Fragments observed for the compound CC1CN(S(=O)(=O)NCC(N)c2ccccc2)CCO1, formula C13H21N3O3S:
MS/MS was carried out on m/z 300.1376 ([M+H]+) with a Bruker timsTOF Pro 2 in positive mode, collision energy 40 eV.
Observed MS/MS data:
102.092 [100] [C5H12NO+]; 118.066 [88] [C8H8N+]; 98.061 [59] [C5H8NO+]; 91.055 [54] [C7H7+]; 120.081 [37] [C8H10N+]; 119.073 [34] [C8H9N+]; 84.081 [23] [C5H10N+]; 100.076 [17] [C5H10NO+]; 117.057 [10] [C8H7N+]; 164.039 [9] [C5H10NO3S+]; 70.065 [7] [C4H8N+]
Ion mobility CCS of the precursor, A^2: 172.2
